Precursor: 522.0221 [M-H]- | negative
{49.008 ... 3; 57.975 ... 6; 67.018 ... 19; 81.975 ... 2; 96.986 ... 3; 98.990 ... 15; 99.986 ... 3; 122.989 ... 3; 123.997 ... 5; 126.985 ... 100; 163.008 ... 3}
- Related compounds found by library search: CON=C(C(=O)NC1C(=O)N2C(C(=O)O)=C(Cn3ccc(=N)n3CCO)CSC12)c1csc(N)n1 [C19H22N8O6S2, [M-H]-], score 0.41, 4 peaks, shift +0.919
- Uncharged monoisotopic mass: 523.0290
- Elemental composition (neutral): C19H17N5O7S3
- Determine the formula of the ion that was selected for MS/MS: C19H16N5O7S3-
- Major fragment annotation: 123.997 C4H2N3S-, 98.990 C4H3OS-, 67.018 C4H3O-, 57.975 CNS-
- How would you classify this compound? Lactams / Beta lactams
- What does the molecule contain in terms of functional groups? carboxylic acid, amide, lactam, thioether, furan, thiazole
- SMILES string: CON=C(C(=O)NC1C(=O)N2C(C(=O)O)=C(CSC(=O)c3ccco3)CSC12)c1csc(N)n1
- Give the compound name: Ceftiofur
- Which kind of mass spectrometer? Orbitrap ID-X
- Energy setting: 60% (normalized)
